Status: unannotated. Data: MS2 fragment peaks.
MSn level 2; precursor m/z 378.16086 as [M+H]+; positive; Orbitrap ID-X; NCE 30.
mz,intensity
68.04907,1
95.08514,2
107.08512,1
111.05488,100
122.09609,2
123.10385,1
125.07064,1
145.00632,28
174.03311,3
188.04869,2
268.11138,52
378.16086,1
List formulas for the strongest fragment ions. 268.11138 C12H18N3O2S+; 174.03311 C5H8N3O2S+; 145.00632 C4H5N2O2S+; 111.05488 C5H7N2O+. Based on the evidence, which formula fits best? C17H23N5O3S. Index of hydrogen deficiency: 9. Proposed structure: Cc1ccnc(OCC23CCCC2CN(S(=O)(=O)c2cnn(C)c2)C3)n1.
